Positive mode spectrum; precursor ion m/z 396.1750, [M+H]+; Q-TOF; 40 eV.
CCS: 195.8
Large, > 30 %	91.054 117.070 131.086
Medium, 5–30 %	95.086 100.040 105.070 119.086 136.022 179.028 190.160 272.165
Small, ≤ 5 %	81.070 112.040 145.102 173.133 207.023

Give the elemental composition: C22H25N3O2S. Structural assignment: CCC(c1ccccc1)C1CCCN1C(=O)CCc1nc(-c2cccs2)no1.
